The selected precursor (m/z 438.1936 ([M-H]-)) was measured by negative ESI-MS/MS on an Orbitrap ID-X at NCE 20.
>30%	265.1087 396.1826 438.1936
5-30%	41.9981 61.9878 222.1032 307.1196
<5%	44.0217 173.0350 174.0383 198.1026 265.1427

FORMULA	C26H25N5O2
SMILES	CC(=O)N1CCC(NC(=O)c2cc(-c3ccccc3)nc3c2c(C)nn3C)c2ccccc21
